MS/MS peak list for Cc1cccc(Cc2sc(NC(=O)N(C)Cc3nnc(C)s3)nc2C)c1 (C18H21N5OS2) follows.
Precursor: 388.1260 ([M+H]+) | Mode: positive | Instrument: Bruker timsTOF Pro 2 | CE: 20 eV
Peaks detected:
144.060:100; 245.075:53; 101.017:20; 146.056:5; 247.071:3
